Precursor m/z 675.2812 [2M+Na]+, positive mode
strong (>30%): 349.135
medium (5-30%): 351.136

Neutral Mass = 326.1453
Formula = C19H22N2OS
Fragments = 349.135 C19H22N2NaOS+
Instrument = Bruker timsTOF Pro 2
Collision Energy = 20 eV
Ccs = 266.3
